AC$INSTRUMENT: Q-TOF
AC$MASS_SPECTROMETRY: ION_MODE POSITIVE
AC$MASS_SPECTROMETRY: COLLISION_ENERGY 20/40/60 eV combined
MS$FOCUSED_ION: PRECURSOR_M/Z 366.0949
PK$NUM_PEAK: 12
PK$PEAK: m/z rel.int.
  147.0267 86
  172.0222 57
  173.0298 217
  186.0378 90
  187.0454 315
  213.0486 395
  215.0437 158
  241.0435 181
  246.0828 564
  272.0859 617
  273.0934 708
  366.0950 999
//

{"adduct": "[M+H]+", "formula": "C16H19N3O3S2", "smiles": "CCS(=O)(=O)N1CCc2cc(-c3csc(CC(=O)NC)n3)ccc21", "name": "2-{4-[1-(ethanesulfonyl)-2,3-dihydro-1H-indol-5-yl]-1,3-thiazol-2-yl}-N-methylacetamide"}
